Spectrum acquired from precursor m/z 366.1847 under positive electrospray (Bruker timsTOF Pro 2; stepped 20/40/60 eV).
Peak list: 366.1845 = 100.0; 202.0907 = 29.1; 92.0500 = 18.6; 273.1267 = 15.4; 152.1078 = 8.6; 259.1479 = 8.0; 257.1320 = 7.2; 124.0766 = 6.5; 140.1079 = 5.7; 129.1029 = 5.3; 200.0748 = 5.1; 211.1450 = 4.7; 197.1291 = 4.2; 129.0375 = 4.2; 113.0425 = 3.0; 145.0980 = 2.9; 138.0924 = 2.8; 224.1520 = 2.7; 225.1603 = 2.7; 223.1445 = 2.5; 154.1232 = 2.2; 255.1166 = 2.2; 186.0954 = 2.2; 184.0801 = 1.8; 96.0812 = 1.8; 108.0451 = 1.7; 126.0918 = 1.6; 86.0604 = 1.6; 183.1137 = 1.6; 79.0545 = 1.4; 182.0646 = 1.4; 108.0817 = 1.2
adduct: [M+H]+
neutral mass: 365.1773
fragments: 273.1267 C12H21N2O3S+; 257.1320 C12H21N2O2S+; 202.0907 C9H16NO2S+; 152.1078 C9H14NO+; 92.0500 C6H6N+
formula: C18H27N3O3S
smiles: CCNC(=O)CN1CCOC2(CCS(=O)(=Nc3ccccc3)CC2)C1
